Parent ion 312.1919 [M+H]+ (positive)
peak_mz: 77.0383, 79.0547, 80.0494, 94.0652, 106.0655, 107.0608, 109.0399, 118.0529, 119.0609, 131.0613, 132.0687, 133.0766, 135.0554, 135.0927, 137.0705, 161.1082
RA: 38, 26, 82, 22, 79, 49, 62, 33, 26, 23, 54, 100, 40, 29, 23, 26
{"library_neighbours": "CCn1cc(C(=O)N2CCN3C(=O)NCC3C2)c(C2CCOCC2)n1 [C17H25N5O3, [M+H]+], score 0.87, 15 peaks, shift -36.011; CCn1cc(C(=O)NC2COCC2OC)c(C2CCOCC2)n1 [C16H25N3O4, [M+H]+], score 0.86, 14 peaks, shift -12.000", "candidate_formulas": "C15H25N3O4 (+0.4 ppm), C15H28ClF2NO (+6.0 ppm), C15H26ClN5 (-9.8 ppm); 20 CHNOPSFCl formulas within 10 ppm", "formula": "C15H25N3O4", "precursor_ion": "C15H26N3O4+", "smiles": "CCn1cc(C(=O)N(C)CC(O)CO)c(C2CCOCC2)n1", "instrument": "Bruker timsTOF Pro 2", "collision_energy": "60 eV", "ccs": "173.0"}
